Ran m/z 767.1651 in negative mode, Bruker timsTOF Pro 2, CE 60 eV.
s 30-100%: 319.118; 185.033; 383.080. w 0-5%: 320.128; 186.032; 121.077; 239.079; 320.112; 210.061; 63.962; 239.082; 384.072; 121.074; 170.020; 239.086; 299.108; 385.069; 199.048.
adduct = [2M-H]-
formula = C16H15F3N4O2S
precursor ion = C32H29F6N8O4S2-
fragments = 383.080 C16H14F3N4O2S-
rdbe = 10
smiles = N#Cc1ccc(S(=O)(=O)NCC2CCn3ccnc3C2)cc1C(F)(F)F
name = 4-cyano-N-({5H,6H,7H,8H-imidazo[1,2-a]pyridin-7-yl}methyl)-3-(trifluoromethyl)benzene-1-sulfonamide
